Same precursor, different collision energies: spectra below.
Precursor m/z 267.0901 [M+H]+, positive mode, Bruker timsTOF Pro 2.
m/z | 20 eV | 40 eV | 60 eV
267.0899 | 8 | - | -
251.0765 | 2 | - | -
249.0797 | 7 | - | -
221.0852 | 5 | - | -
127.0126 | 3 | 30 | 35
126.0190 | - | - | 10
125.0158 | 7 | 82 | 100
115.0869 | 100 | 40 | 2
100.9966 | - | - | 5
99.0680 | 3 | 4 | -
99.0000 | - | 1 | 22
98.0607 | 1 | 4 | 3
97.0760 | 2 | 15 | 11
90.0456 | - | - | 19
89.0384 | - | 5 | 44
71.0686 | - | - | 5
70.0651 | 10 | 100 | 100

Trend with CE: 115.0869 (C5H11N2O+) dominant early, 125.0158 (C7H6Cl+) dominant late.
Interpreted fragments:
125.0158 C7H6Cl+; 115.0869 C5H11N2O+; 97.0760 C5H9N2+; 89.0384 C7H5+; 70.0651 C4H8N+
What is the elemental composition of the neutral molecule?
C13H15ClN2O2
Inferred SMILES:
O=C(Cc1cccc(Cl)c1)NC1CCCNC1=O
Common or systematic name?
2-(3-chlorophenyl)-N-(2-oxopiperidin-3-yl)acetamide
